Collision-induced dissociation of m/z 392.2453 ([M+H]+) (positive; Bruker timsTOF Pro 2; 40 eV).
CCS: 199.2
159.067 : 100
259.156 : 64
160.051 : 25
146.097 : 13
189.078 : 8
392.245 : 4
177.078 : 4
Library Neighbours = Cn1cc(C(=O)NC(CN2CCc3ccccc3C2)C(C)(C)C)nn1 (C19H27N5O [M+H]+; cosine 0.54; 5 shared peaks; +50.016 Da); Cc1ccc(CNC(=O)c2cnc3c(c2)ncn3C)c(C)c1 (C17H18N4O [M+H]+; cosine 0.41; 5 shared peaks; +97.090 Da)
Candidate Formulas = C23H29N5O (+2.1 ppm), C23H37NS2 (+3.3 ppm), C17H31F2N5O3 (-3.8 ppm), C20H39ClNO2P (-6.8 ppm), C15H30FN7O4 (+9.4 ppm); 33 CHNOPSFCl formulas within 10 ppm
Formula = C23H29N5O
Precursor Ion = C23H30N5O+
Fragments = 259.156 C14H19N4O+, 160.051 C8H6N3O+, 159.067 C8H7N4+
Smiles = Cn1cnc2c(C(=O)NC(CN3CCc4ccccc4C3)C(C)(C)C)ccnc21
